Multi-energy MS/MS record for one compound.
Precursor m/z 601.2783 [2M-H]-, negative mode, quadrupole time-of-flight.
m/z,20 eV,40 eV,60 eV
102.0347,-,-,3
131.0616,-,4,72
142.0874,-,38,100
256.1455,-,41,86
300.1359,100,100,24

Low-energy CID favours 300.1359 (C16H18N3O3-), whereas high-energy CID favours 142.0874 (C7H12NO2-).
1. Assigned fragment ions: 300.1359 C16H18N3O3-, 256.1455 C15H18N3O-, 142.0874 C7H12NO2-, 131.0616 C8H7N2-
2. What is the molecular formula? C16H19N3O3
3. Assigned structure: CC1C(C(=O)O)CCCN1C(=O)Cn1ncc2ccccc21
